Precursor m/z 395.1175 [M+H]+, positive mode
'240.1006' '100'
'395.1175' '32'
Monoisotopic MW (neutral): 394.1100. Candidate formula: C20H18N4O3S. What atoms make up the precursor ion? C20H19N4O3S+. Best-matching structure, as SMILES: Cc1ccc(S(=O)(=O)c2c(Nc3ccccc3)[nH]n3c(=O)cc(C)nc23)cc1. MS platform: Orbitrap ID-X. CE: NCE 20%.
